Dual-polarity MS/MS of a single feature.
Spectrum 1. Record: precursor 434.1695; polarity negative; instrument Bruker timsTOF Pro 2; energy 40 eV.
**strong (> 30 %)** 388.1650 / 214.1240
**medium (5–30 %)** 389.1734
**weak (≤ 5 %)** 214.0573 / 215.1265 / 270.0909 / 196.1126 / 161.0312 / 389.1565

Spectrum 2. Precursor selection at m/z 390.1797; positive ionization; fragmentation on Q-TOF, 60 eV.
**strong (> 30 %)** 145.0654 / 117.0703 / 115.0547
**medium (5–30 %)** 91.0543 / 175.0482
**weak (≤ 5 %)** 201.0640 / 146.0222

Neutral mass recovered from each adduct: 389.1713 from 434.1695 as [M+HCOO]-, 389.1724 from 390.1797 as [M+H]+.
formula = C21H22F3N3O
fragments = from the [M+HCOO]- precursor, 388.1650 C21H21F3N3O-; 214.1240 C14H16NO-
smiles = O=C(NC1CCN(c2ccc(C(F)(F)F)cn2)CC1)c1ccc2c(c1)CCC2
